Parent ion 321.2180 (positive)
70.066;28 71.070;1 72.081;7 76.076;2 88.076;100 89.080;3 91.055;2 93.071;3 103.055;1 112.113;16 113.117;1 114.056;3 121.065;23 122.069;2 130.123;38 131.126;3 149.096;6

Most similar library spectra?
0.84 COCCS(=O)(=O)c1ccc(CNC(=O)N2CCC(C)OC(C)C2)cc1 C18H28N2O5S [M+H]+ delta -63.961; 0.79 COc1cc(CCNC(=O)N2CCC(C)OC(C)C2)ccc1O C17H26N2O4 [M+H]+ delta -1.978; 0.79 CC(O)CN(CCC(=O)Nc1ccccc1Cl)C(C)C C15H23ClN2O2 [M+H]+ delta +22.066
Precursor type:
[M+H]+
Candidate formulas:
C18H28N2O3 (+2.3 ppm), C17H33ClO3 (-3.4 ppm), C11H25FN8O2 (+7.1 ppm); 15 CHNOPSFCl formulas within 10 ppm
What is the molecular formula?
C18H28N2O3
Assign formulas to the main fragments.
130.123 C7H16NO+; 88.076 C4H10NO+; 70.066 C4H8N+
Identify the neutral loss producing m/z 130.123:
C11H13NO2
Molecular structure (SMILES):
CCOc1ccc(CCNC(=O)N2CCC(C)OC(C)C2)cc1
Compound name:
rac-(2R,7S)-N-[2-(4-ethoxyphenyl)ethyl]-2,7-dimethyl-1,4-oxazepane-4-carboxamide
Instrument:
Bruker timsTOF Pro 2
Which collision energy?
40 eV
Collision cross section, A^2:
178.6
